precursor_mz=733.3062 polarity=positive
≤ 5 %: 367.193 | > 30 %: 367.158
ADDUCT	[2M+H]+
FORMULA	C20H19FN4O2
INSTRUMENT	Bruker timsTOF Pro 2
COLLISION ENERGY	40 eV
CCS	254.0
